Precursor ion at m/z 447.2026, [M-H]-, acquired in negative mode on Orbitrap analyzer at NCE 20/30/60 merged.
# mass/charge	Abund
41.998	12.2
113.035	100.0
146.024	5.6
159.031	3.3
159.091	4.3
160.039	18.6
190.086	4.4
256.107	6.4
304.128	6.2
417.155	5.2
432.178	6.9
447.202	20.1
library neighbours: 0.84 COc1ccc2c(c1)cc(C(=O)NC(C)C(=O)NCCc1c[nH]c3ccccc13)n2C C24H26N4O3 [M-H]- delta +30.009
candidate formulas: C17H29F5N4O4 (-2.3 ppm), C25H28N4O4 (-2.6 ppm), C17H37FN2O6S2 (+4.8 ppm); 83 CHNOPSFCl formulas within 5 ppm
formula: C25H28N4O4
fragments: 432.178 C24H24N4O4-, 417.155 C23H21N4O4-, 304.128 C15H18N3O4-, 256.107 C14H14N3O2-, 159.091 C10H11N2-, 113.035 C4H5N2O2-, 41.998 CNO-
diagnostic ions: 41.998 = cyanate
groups: amide; methoxy; benzene ring; indole
name: N-((2S)-1-((2-(1H-indol-3-yl)ethyl)amino)-1-oxopropan-2-yl)-4,7-dimethoxy-1-methyl-1H-indole-2-carboxamide
smiles: COc1ccc(OC)c2c1cc(C(=O)NC(C)C(=O)NCCc1c[nH]c3ccccc13)n2C
